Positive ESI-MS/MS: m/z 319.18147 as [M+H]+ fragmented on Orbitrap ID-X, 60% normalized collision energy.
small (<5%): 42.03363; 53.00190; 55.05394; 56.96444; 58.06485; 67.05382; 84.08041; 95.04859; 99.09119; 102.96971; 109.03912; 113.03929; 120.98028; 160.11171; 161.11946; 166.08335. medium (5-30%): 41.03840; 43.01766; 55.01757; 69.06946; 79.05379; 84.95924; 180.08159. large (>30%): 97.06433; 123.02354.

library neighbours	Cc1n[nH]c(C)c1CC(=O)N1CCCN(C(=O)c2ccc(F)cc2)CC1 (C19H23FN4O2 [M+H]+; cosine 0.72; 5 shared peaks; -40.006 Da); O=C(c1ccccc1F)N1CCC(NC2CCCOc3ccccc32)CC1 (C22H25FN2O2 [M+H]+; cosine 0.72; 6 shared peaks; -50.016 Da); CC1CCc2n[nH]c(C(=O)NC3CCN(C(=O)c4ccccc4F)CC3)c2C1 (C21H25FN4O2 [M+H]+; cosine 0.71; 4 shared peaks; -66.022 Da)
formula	C18H23FN2O2
fragments	123.02354 C7H4FO+, 97.06433 C6H9O+, 69.06946 C5H9+
smiles	CC1(C)CC1C(=O)N1CCCN(C(=O)c2ccc(F)cc2)CC1
